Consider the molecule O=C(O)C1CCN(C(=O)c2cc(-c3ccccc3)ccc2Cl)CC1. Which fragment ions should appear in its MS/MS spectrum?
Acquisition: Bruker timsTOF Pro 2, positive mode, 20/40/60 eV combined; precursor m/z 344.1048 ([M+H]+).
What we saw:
strong (>30%): 215.026 152.062
medium (5-30%): 344.105 187.031
